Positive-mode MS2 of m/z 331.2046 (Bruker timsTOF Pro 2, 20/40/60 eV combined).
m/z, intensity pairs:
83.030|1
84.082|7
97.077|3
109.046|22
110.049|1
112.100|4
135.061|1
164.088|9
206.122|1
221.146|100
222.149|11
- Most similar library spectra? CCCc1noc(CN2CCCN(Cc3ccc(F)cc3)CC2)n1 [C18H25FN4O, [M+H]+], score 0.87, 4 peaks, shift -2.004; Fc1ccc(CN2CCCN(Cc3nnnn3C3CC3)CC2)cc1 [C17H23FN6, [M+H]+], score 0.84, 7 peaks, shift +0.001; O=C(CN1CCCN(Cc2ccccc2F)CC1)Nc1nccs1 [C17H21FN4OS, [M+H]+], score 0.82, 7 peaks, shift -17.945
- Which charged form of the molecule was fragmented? [M+H]+
- Candidate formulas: C17H23FN6 (+1.5 ppm), C13H28F2N2O5 (+2.1 ppm), C17H28F2N2S (+9.7 ppm); 24 CHNOPSFCl formulas within 10 ppm
- What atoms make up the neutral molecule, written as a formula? C17H23FN6
- Give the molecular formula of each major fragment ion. 221.146 C13H18FN2+, 164.088 C10H11FN+, 109.046 C7H6F+
- Notes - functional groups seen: tertiary amine, benzene ring, piperazine, aryl fluoride
- Structure, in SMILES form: CC(c1nnnn1C1CC1)N1CCN(Cc2cccc(F)c2)CC1
